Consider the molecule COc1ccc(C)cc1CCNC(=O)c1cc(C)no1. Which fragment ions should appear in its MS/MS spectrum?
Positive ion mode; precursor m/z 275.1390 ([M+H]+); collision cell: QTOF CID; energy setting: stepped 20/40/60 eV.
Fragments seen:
77.0389 | 75 C6H5+
79.0543 | 23 C6H7+
91.0549 | 404 C7H7+
93.0706 | 36 C7H9+
103.0548 | 68 C8H7+
104.0624 | 60 C8H8+
115.0550 | 95 C9H7+
117.0707 | 166 C9H9+
119.0499 | 28 C8H7O+
119.0864 | 235 C9H11+
133.0657 | 37 C9H9O+
134.0733 | 158 C9H10O+
149.0969 | 999 C10H13O+
275.1383 | 23 C15H19N2O3+
CCS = 163.5
